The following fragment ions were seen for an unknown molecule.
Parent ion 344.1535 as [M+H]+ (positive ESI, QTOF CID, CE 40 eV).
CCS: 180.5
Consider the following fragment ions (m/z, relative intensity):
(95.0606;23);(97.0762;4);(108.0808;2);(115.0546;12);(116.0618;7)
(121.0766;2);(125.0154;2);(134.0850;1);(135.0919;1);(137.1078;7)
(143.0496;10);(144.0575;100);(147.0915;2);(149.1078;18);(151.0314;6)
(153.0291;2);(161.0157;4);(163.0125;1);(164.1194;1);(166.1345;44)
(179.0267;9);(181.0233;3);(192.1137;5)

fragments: 179.0267 C10H8ClO+, 166.1345 C9H16N3+, 149.1078 C9H13N2+, 143.0496 C10H7O+, 137.1078 C8H13N2+, 116.0618 C9H8+, 115.0546 C9H7+, 95.0606 C5H7N2+
formula: C19H22ClN3O
groups: amide, benzene ring, pyrrolidine, pyrazole, aryl chloride
smiles: Cn1cc(CC2CCN(C(=O)C3CC3c3ccc(Cl)cc3)C2)cn1
